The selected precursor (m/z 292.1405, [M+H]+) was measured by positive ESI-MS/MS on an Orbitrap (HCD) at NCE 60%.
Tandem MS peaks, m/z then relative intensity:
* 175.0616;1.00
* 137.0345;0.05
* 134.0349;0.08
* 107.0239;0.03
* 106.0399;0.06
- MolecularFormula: C13H17N5O3
- SMILES: Cc1nc2ccc(NC(=O)N3CC(O)CC3CO)cn2n1
